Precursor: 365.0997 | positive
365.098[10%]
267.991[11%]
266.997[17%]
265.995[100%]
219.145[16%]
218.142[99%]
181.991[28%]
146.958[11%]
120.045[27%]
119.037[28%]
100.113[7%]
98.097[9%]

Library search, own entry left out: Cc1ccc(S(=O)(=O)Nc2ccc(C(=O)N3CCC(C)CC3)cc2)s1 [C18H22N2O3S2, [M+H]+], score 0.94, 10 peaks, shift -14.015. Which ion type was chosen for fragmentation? [M+H]+. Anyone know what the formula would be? C17H20N2O3S2. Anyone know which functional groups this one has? amide; aniline nitrogen; sulfonamide; benzene ring; piperidine; thiophene. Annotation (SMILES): CC1CCCN(C(=O)c2ccc(NS(=O)(=O)c3cccs3)cc2)C1. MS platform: Bruker timsTOF Pro 2. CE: 40 eV. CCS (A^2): 189.1.
